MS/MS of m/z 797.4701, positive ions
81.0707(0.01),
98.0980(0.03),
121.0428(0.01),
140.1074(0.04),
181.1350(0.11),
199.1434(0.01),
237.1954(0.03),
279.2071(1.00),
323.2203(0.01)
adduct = [2M+H]+
neutral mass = 398.2318
formula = C22H30N4O3
precursor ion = C44H61N8O6+
fragments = 279.2071 C16H27N2O2+, 237.1954 C14H25N2O+, 181.1350 C10H17N2O+, 140.1074 C8H14NO+
smiles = CC(=O)N1CCC(CCC(=O)NC2CCC(Oc3ccc(C#N)cn3)CC2)CC1
instrument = Bruker timsTOF Pro 2
collision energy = 60 eV
ccs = 289.9
